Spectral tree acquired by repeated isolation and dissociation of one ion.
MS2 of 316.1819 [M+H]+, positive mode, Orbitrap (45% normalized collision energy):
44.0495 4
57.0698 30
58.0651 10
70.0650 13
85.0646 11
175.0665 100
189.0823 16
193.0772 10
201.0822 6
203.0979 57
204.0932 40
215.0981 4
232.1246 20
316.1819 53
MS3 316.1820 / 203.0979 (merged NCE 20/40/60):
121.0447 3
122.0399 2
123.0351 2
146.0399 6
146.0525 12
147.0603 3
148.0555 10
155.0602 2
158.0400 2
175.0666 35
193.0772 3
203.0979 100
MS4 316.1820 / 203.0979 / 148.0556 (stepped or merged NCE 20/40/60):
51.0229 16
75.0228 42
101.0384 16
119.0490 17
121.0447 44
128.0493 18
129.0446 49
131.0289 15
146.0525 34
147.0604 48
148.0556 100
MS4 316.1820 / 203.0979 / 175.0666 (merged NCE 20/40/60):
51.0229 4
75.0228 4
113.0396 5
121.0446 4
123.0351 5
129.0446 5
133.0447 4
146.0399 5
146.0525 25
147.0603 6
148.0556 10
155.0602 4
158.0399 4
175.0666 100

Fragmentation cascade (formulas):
C18H23FN3O+, minus C6H11NO gives C12H12FN2+, minus C3H5N gives C9H7FN+
C18H23FN3O+, minus C6H11NO gives C12H12FN2+, minus C2H4 gives C10H8FN2+
formula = C18H22FN3O
smiles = CCCCC(=O)N1CCCn2nc(-c3ccc(F)cc3)cc2C1
name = 1-[2-(4-FLUOROPHENYL)-4H,5H,6H,7H,8H-PYRAZOLO[1,5-A][1,4]DIAZEPIN-5-YL]PENTAN-1-ONE
